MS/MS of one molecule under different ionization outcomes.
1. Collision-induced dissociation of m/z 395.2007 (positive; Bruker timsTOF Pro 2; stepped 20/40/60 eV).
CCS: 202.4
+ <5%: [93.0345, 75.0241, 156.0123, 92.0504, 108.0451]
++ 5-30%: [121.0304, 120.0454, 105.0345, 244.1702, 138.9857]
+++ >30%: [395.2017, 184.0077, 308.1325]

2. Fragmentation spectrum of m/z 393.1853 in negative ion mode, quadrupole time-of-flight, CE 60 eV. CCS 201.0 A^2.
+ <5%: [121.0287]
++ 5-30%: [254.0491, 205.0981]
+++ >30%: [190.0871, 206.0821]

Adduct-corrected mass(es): 394.1934 from 395.2007 as [M+H]+; 394.1926 from 393.1853 as [M-H]-.
Question: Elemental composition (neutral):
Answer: C20H30N2O4S
Question: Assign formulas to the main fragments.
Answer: from the [M-H]- precursor, 254.0491 C11H12NO4S-, 190.0871 C11H12NO2-
Question: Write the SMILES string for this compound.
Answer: CCCCC(NS(=O)(=O)c1ccc(C(=O)N2CCOCC2)cc1)C1CCC1
